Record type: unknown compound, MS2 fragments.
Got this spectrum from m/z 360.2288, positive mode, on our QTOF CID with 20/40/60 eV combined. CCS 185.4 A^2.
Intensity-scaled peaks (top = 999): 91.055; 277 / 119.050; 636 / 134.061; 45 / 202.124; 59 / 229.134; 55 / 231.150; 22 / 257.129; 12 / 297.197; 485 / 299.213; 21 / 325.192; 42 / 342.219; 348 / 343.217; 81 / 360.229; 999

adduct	[M+H]+
neutral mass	359.2209
neutral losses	H2O (water) to 342.219
diagnostic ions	91.055 = benzyl/tropylium
formula	C20H29N3O3
rdbe	8
groups	amide, alcohol, tertiary amine, benzene ring, piperidine
smiles	c1(CN2CCCC(O)(CC(N)=O)C2)cccc(C(=O)N2CCCCC2)c1
name	2-(3-hydroxy-1-{[3-(piperidine-1-carbonyl)phenyl]methyl}piperidin-3-yl)acetamide
